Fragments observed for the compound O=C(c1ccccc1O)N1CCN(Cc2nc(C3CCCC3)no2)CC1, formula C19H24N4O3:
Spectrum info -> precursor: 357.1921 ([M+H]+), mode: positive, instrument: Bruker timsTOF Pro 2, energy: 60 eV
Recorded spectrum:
70.0666 6
84.0693 5
93.0345 15
99.0926 52
121.0290 100
